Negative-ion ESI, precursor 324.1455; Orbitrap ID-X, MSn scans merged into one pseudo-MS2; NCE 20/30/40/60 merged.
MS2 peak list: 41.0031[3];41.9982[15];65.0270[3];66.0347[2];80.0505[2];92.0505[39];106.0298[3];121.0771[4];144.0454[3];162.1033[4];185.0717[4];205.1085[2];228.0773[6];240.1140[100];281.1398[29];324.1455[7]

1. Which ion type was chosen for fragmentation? [M-H]-
2. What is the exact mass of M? 325.1539
3. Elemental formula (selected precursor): C17H18N5O2-
4. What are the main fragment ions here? 281.1398 C16H17N4O-; 228.0773 C12H10N3O2-; 185.0717 C11H9N2O-; 162.1033 C9H12N3-; 92.0505 C6H6N-; 65.0270 C4H3N-; 41.9982 CNO-
5. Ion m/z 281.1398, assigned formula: C16H17N4O-
6. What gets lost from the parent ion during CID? CHNO (isocyanic acid) to 281.1398
7. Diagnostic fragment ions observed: 41.9982 = cyanate
8. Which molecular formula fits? C17H19N5O2
9. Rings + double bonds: 11
10. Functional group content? amide, urea, benzene ring, pyrazole
11. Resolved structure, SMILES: CC1=C(C(=O)Nc2ccccc2)C(c2cn(C)nc2C)NC(=O)N1
